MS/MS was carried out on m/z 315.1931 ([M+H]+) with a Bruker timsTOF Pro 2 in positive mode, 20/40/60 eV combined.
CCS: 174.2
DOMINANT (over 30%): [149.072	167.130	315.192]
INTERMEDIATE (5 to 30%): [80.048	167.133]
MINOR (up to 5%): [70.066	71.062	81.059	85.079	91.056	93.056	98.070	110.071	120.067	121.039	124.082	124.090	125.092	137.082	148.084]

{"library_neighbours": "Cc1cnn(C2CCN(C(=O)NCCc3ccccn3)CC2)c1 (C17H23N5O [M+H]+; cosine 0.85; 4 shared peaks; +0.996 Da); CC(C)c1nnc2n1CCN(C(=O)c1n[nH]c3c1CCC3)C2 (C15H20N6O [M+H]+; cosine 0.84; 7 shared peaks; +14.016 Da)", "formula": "C16H22N6O", "fragments": "167.130 C8H15N4+; 149.072 C8H9N2O+; 137.082 C6H9N4+; 110.071 C5H8N3+; 80.048 C5H6N+", "smiles": "Cn1ccnc1N1CCN(C(=O)c2[nH]nc3c2CCCC3)CC1"}
